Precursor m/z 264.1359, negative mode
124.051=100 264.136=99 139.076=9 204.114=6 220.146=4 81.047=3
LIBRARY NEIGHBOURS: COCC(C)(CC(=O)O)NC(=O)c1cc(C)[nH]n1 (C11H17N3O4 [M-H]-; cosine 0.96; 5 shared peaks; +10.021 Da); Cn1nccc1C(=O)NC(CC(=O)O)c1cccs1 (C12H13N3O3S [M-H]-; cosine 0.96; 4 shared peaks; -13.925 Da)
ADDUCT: [M-H]-
CANDIDATE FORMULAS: C13H19N3O3 (+2.0 ppm), C11H24NO4P (-4.2 ppm), C8H20ClN7O (+5.2 ppm); 10 CHNOPSFCl formulas within 10 ppm
FORMULA: C13H19N3O3
GROUPS: carboxylic acid; amide; pyrazole
SMILES: Cc1cc(C(=O)NC2(CC(=O)O)CCCCC2)n[nH]1
INSTRUMENT: Bruker timsTOF Pro 2
COLLISION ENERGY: 20/40/60 eV combined
CCS: 164.4
